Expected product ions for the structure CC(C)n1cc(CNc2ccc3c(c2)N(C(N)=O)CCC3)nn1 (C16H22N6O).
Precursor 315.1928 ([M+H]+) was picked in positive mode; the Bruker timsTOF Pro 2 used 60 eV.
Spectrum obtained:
m/z 77.0393|0.098 80.0501|0.279 92.0496|0.052 94.0656|0.048 117.0575|0.048 121.0763|0.105 128.0500|0.048 130.0655|0.120 132.0685|0.039 145.0759|0.112 147.0556|1.000 147.0919|0.236 155.0609|0.080 157.0760|0.164 160.0635|0.048 169.0764|0.046 173.0710|0.179 183.0554|0.064 185.1078|0.063 200.0824|0.041.
